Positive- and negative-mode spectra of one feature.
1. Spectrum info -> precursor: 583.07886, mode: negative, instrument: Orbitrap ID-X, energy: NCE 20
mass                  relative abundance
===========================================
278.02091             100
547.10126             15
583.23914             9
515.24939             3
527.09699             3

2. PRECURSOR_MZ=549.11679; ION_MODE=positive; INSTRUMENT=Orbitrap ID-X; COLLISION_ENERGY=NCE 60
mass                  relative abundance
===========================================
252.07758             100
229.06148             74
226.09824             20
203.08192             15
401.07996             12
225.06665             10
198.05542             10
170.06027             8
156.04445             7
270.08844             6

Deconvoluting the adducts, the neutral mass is 548.1095 from 583.07886 as [M+Cl]-, 548.1095 from 549.11679 as [M+H]+.
Question: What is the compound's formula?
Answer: C23H16F8N4O3
Question: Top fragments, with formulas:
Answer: from the [M+H]+ precursor, 270.08844 C14H12N3O3+; 198.05542 C12H8NO2+; 170.06027 C11H8NO+
Question: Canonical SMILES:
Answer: FC(F)(F)C(F)(c1ccc(F)c(NC(=O)Nc2ccc(Oc3ccnc(C(=O)NC)c3)cc2)c1)C(F)(F)F
Question: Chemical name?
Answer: APS6-45
